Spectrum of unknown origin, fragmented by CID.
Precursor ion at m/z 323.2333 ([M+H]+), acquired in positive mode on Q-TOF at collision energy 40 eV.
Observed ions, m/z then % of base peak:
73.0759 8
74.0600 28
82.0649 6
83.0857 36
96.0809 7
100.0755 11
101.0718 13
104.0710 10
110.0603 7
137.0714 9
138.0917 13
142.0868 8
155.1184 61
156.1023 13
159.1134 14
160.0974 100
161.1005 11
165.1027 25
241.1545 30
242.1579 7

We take [M+H]+, so the intact neutral weighs 323.2333 - 1.0073 = 322.2260 Da.
For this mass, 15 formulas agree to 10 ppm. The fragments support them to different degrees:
C18H30N2O3 +1.2 ppm, 93%
C12H31N6O2P +4.4 ppm, 56%
C11H27FN8O2 +6.0 ppm, 56%
C15H34N2O3S -9.3 ppm, 52%
best_formula=C18H30N2O3 ppm_error=+1.2 rdbe=5
Sub-formulas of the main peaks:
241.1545 C12H21N2O3+, loss of C6H10
165.1027 C9H13N2O+, loss of C9H18O2
159.1134 C7H15N2O2+, loss of C11H16O
156.1023 C8H14NO2+, loss of C10H17NO
155.1184 C8H15N2O+, loss of C10H16O2
138.0917 C8H12NO+, loss of C10H19NO2
101.0718 C4H9N2O+, loss of C14H22O2
83.0857 C6H11+, loss of C12H20N2O3
74.0600 C3H8NO+, loss of C15H23NO2
Observed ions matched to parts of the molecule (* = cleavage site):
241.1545 *OC(CC)C(=O)N1CC(NC(=O)C2CCC2)C1
159.1134 *NC1CN(C(=O)C(CC)O*)C1
155.1184 *N1CC(NC(=O)C2CCC2)C1
138.0917 *CC(C*)NC(=O)C1CCC1
Hence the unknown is CCC(OC1CCCCC1)C(=O)N1CC(NC(=O)C2CCC2)C1, corresponding to C18H30N2O3.
